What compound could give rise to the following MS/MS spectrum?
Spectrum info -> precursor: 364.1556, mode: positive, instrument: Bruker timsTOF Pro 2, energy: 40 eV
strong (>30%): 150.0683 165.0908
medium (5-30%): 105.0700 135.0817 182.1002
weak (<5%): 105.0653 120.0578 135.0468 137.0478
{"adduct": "[M+Na]+", "formula": "C17H27NO4S", "smiles": "C1CCCC(CS(=O)(=O)NC(C)c2cc(OC)ccc2OC)C1"}
